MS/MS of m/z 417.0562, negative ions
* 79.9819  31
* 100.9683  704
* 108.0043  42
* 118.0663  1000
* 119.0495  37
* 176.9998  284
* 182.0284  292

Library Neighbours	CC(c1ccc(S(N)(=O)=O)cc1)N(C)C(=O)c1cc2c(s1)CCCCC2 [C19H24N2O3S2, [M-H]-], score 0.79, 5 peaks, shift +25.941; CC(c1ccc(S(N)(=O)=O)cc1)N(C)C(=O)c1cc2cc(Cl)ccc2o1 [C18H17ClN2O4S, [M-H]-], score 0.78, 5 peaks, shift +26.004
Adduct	[M-H]-
Formula	C17H17F3N2O3S2
Smiles	O=S(N)(=O)c1ccc(C(C)N(C)C(=O)c2ccc(SC(F)(F)F)cc2)cc1
Instrument	Bruker timsTOF Pro 2
Collision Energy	60 eV
Ccs	204.4
